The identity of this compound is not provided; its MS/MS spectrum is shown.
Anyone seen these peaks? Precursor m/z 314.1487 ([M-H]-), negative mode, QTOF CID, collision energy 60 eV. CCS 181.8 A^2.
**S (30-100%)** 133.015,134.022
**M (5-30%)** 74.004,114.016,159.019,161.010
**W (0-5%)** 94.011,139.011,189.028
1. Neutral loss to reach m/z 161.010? C9H17N2
2. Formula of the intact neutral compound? C15H20F3N3O
3. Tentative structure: O=C(NCC1CCN(C2CC2)CC1)c1c[nH]c(C(F)(F)F)c1
4. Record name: N-[(1-cyclopropylpiperidin-4-yl)methyl]-5-(trifluoromethyl)-1H-pyrrole-3-carboxamide
